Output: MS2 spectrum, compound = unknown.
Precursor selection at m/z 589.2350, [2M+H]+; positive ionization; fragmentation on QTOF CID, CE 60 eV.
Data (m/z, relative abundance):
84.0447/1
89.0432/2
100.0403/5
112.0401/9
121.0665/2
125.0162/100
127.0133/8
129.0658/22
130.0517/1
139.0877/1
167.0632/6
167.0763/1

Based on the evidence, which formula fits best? C15H19ClN2O2. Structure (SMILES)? CC(C)C(NC(=O)C1CNC(=O)C1)c1ccccc1Cl.
